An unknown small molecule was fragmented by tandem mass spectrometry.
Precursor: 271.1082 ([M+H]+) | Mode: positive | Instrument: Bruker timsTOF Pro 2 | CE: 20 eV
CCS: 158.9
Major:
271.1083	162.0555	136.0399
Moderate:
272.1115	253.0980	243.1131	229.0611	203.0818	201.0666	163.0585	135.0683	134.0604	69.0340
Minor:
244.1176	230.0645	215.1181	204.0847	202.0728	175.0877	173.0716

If [M+H]+ is correct, the neutral compound is 271.1082 - 1.0073 = 270.1009 Da.
10 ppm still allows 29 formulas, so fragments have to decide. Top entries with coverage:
C15H14N2O3 +1.8 ppm, 87%
C10H15ClN6O +4.9 ppm, 84%
C9H15N6O2P +5.6 ppm, 87%
Equal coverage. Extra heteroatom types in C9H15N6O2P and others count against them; C15H14N2O3 stands (+1.8 ppm, RDBE 10).
Formulas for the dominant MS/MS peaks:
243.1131 C14H15N2O2+, loss of carbon monoxide (CO)
229.0611 C12H9N2O3+, loss of C3H6
203.0818 C11H11N2O2+, loss of C4H4O
162.0555 C9H8NO2+, loss of C6H7NO
136.0399 C7H6NO2+, loss of C8H9NO
135.0683 C8H9NO+, loss of C7H6NO2
134.0604 C8H8NO+, loss of C7H7NO2
Putative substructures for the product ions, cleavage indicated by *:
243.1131 *CN(C(=O)c1cc(C2CC2)on1)c1ccccc1*
229.0611 *c1cc(C(=O)N2CCOc3ccccc32)no1
162.0555 *C(=O)N1CCOc2ccccc21
136.0399 *C(=O)c1cc(C2CC2)on1
Conclusion: 4-(5-cyclopropyl-1,2-oxazole-3-carbonyl)-3,4-dihydro-2H-1,4-benzoxazine, C15H14N2O3, O=C(c1cc(C2CC2)on1)N1CCOc2ccccc21.
